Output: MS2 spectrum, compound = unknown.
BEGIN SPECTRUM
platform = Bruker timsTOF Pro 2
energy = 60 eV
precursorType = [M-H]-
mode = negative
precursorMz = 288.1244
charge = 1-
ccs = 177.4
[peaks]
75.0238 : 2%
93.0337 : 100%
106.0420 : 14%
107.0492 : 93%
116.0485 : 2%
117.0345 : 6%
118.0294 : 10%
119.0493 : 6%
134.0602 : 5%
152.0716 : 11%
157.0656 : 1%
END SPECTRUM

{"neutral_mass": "289.1314", "formula": "C16H19NO4", "groups": "carboxylic acid, amide, benzene ring", "smiles": "O=C(O)C1CCCC(C(=O)NC2COc3ccccc32)C1"}
